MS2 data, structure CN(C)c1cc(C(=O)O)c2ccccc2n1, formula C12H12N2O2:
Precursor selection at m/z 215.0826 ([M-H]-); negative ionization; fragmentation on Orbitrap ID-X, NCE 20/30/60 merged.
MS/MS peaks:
[128.050=7% 143.061=3% 155.061=2% 169.077=19% 171.057=3% 171.093=100% 215.083=13%]
